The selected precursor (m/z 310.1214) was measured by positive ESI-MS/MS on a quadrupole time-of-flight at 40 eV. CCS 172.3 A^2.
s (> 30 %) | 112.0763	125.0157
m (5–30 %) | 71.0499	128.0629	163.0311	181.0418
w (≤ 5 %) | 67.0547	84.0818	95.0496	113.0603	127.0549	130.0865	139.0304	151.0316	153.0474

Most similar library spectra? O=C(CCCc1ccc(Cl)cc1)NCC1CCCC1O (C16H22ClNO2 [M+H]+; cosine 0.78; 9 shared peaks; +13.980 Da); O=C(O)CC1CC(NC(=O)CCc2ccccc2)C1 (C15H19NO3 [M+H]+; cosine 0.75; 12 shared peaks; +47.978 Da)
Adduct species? [M+H]+
Molecular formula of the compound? C16H20ClNO3
Major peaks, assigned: 181.0418 C10H10ClO+, 163.0311 C10H8Cl+, 128.0629 C10H8+, 127.0549 C10H7+, 125.0157 C7H6Cl+, 112.0763 C6H10NO+, 95.0496 C6H7O+, 71.0499 C4H7O+
Title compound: 2-{3-[4-(4-chlorophenyl)butanamido]cyclobutyl}acetic acid
Structure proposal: C1(CC(=O)O)CC(NC(=O)CCCc2ccc(Cl)cc2)C1
